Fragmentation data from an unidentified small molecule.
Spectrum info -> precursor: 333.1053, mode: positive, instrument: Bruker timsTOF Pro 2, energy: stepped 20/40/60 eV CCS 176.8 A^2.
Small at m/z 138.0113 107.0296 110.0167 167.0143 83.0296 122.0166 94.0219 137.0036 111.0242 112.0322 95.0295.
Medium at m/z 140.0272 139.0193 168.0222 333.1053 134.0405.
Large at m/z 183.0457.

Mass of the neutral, [M+H]+ basis: 333.1053 - 1.0073 = 332.0980 Da
Taking C17H14F2N2O3 from the 81 candidates at 10 ppm (+2.3 ppm error, RDBE 11).
Assign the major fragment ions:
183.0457 C9H8FO3+, loss of C8H7FN2
140.0272 C7H5FO2+, loss of C10H10FN2O
139.0193 C7H4FO2+, loss of C10H11FN2O
138.0113 C7H3FO2+, loss of C10H12FN2O
134.0405 C8H5FN+, loss of C9H10FNO3
107.0296 C7H4F+, loss of C10H11FN2O3
Give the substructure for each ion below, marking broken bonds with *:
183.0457 *C(=O)c1c(F)ccc(OC)c1OC
134.0405 *Cc1cc(C#N)ccc1F
107.0296 *Cc1cc(*)ccc1F
What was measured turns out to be COc1ccc(F)c(C(=O)NCc2cc(C#N)ccc2F)c1OC, i.e. C17H14F2N2O3.
